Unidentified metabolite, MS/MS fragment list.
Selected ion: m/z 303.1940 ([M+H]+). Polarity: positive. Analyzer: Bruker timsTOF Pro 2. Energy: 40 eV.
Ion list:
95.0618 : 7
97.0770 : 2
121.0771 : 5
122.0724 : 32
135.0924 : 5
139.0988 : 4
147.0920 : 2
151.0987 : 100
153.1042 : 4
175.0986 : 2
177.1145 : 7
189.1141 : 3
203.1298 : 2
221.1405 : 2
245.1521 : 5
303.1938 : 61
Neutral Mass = 302.1855
Fragments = 245.1521 C12H17N6+, 177.1145 C9H13N4+, 151.0987 C7H11N4+, 139.0988 C6H11N4+, 135.0924 C8H11N2+, 122.0724 C6H8N3+, 121.0771 C7H9N2+, 95.0618 C5H7N2+
Formula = C15H22N6O
Smiles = OCC1CN(c2ccnc(N(C)C)n2)CC1c1cnn(C)c1
